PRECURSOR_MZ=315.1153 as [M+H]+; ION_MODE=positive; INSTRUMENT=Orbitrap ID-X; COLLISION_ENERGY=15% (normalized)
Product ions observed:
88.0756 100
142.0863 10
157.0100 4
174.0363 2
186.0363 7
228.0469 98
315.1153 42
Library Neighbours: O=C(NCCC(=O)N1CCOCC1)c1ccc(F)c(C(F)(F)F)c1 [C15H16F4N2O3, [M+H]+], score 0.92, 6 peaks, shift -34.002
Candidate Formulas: C14H16F2N2O4 (+0.7 ppm), C9H22N4O4S2 (-0.7 ppm), C8H17F2N6O3P (+4.0 ppm), C11H23ClN2O4S (+4.2 ppm), C25H14 (-4.9 ppm); 29 CHNOPSFCl formulas within 5 ppm
Formula: C14H16F2N2O4
Precursor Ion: C14H17F2N2O4+
Neutral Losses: C4H9NO (morpholine) to 228.0469
Smiles: O=C(NCCC(=O)N1CCOCC1)c1c(F)ccc(O)c1F
